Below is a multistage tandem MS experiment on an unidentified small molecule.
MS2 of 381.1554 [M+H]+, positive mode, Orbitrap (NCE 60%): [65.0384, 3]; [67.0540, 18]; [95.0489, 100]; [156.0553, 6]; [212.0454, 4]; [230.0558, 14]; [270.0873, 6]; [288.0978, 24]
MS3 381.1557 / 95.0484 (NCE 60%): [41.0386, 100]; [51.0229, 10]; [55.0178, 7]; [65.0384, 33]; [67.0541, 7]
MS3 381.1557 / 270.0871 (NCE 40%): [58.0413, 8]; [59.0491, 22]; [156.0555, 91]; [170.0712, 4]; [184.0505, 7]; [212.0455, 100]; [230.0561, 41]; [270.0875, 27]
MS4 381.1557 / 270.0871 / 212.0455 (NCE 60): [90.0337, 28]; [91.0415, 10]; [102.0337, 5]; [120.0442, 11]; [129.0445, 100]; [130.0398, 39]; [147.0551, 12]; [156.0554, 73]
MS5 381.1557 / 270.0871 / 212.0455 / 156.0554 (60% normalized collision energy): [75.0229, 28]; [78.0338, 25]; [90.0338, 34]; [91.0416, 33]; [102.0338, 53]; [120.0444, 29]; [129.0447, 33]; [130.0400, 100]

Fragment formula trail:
C20H21N4O4+, minus C14H14N4O3 gives C6H7O+
C20H21N4O4+, minus C6H9NO gives C14H12N3O3+, minus C3H6O gives C11H6N3O2+, minus C2O2 gives C9H6N3+
{"formula": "C20H20N4O4", "name": "N-[1-(FURAN-2-YL)ETHYL]-5-(2-METHOXYETHYL)-4-OXO-4H,5H-PYRAZOLO[1,5-A]QUINOXALINE-2-CARBOXAMIDE", "smiles": "N(C(=O)c1cc2c(=O)n(CCOC)c3ccccc3n2n1)C(C)c1ccco1"}
